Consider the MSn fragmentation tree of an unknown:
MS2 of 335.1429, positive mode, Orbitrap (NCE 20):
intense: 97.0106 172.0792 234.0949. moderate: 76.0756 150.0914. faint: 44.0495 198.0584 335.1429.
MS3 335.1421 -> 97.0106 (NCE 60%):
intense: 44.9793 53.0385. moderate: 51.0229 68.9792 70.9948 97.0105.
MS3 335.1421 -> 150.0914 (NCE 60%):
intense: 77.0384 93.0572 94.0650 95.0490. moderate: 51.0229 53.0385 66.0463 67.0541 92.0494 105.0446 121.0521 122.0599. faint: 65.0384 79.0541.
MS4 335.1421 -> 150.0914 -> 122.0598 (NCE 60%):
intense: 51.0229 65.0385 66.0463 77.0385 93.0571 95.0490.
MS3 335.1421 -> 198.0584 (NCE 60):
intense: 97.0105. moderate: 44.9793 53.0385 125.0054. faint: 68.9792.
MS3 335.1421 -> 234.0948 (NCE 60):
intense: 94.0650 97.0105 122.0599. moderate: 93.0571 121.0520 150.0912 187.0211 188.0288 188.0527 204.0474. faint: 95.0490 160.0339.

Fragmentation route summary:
C17H23N2O3S+ -(C12H18N2O3)-> C5H5S+
C17H23N2O3S+ -(C8H11NO)-> C9H12NO2S+
adduct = [M+H]+
formula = C17H22N2O3S
smiles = CCOc1ccccc1NC(=O)N(CCOC)Cc1ccsc1
